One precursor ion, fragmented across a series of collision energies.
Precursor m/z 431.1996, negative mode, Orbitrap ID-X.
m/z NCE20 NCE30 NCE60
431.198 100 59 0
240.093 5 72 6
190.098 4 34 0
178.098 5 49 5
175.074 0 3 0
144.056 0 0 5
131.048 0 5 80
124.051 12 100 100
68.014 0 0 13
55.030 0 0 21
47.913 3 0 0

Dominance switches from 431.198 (C24H24FN6O-) to 124.051 (C5H6N3O-) across the collision energy range.
- Adduct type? [M-H]-
- Annotate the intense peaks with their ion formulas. 240.093 C14H11FN3-; 190.098 C10H12N3O-; 178.098 C9H12N3O-; 124.051 C5H6N3O-
- Proposed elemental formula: C24H25FN6O
- Classification: Organoheterocyclic compounds > Benzimidazoles
- What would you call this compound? Mizolastine
- Structure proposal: CN(c1nccc(=O)[nH]1)C1CCN(c2nc3ccccc3n2Cc2ccc(F)cc2)CC1
